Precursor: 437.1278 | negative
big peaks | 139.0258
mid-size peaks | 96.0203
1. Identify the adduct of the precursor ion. [M-H]-
2. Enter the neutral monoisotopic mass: 438.1338
3. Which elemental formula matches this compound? C19H24Cl2N6O2
4. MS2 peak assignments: 139.0258 C4H3N4O2-, 96.0203 C3H2N3O-
5. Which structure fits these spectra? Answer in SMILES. O=C(NCc1n[nH]c(=O)[nH]1)N1CCCC2(CCN(Cc3ccc(Cl)c(Cl)c3)C2)C1
6. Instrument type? Bruker timsTOF Pro 2
7. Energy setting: 40 eV
8. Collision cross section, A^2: 202.4
